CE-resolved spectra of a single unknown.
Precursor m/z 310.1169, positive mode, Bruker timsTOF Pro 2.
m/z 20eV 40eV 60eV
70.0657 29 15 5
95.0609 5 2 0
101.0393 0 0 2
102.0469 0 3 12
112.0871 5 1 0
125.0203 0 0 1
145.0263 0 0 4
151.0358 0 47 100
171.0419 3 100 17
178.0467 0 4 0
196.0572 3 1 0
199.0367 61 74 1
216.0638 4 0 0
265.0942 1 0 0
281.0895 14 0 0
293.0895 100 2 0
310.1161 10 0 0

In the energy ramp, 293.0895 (C15H12F3N2O+) starts as the base peak and 151.0358 (C9H5F2+) ends as it.
ADDUCT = [M+H]+
FRAGMENTS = 293.0895 C15H12F3N2O+, 281.0895 C14H12F3N2O+, 171.0419 C9H6F3+, 151.0358 C9H5F2+, 70.0657 C4H8N+
FORMULA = C15H14F3N3O
SMILES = NC1(c2noc(C=Cc3cccc(C(F)(F)F)c3)n2)CCC1
NAME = 1-(5-{2-[3-(trifluoromethyl)phenyl]ethenyl}-1,2,4-oxadiazol-3-yl)cyclobutan-1-amine
